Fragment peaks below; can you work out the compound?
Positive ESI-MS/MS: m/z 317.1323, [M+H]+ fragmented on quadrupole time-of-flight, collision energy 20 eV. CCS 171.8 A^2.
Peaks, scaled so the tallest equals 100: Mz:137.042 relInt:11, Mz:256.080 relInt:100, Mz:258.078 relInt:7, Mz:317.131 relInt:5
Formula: C17H20N2O2S
Smiles: C(Nc1cccc(C(=O)NCCO)c1)c1ccc(SC)cc1
